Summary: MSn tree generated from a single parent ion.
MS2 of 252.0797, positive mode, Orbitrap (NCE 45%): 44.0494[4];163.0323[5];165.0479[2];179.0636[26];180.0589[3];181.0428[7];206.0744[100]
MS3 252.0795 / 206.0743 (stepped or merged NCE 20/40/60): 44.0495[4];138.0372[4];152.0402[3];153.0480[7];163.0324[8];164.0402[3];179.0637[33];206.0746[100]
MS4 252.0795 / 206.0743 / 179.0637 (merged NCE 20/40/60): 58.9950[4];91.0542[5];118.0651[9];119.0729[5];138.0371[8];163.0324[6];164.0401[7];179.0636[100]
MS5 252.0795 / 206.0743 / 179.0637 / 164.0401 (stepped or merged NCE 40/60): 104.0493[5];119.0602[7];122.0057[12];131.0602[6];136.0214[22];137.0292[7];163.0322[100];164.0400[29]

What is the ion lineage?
C11H14N3O2S+, minus CH2O2 gives C10H12N3S+, minus CHN gives C9H11N2S+, minus CH3 gives C8H8N2S+
1. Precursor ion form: [M+H]+
2. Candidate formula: C11H13N3O2S
3. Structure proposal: Cc1sc2ncnc(NC(C)C(=O)O)c2c1C
